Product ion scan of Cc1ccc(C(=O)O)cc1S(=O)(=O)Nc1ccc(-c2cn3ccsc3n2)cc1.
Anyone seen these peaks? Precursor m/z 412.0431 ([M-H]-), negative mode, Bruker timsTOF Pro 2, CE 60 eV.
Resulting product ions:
strong (>30%): 214.0455
medium (5-30%): 91.0547 129.0456 188.0287
weak (<5%): 63.9634 117.0443 155.0165 181.0633
Ion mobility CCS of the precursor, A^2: 201.4
